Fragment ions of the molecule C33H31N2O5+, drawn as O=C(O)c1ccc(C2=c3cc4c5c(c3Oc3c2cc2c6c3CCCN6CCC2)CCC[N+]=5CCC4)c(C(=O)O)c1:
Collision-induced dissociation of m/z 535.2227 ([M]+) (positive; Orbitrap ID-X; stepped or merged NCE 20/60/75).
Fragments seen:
- intense (30-100%): 507.191 [C31H27N2O5+]	535.222 [C33H31N2O5+]
- moderate (5-30%): 463.201 [C30H27N2O3+]
- faint (0-5%): 435.170 [C28H23N2O3+]	479.160 [C29H23N2O5+]	491.232 [C32H31N2O3+]	505.176 [C31H25N2O5+]	506.182 [C31H26N2O5+]
